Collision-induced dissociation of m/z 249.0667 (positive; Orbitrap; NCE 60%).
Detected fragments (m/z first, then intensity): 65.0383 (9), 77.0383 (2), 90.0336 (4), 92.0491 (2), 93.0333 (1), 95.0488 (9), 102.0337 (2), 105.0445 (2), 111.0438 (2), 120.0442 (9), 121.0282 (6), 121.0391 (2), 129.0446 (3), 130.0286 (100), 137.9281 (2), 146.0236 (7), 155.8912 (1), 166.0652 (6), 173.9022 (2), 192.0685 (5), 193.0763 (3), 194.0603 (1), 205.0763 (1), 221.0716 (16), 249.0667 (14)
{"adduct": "[M+H]+", "candidate_formulas": "C9H13ClF4O (+1.3 ppm), C15H8N2O2 (+3.4 ppm), C5H15ClFN4O2P (-4.4 ppm); 14 CHNOPSFCl formulas within 5 ppm", "formula": "C15H8N2O2", "class": "Benzodiazines", "np_class": "Alkaloids > Anthranilic acid alkaloids", "smiles": "O=C1c2ccccc2-n2c1nc1ccccc1c2=O", "name": "Tryptanthrin", "reported_from": "Isatis tinctoria, Calanthe discolor"}
